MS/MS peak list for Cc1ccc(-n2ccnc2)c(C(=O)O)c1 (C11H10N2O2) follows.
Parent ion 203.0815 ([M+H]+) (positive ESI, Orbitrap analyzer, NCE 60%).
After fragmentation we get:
89.0386 8 C7H5+
95.0491 19 C6H7O+
103.0542 77 C8H7+
104.0495 8
105.0699 9
117.0573 60
118.0413 8 C8H6O+
130.0652 100
142.0527 20 C9H6N2+
148.0758 27
158.0602 30
185.0713 11 C11H9N2O+
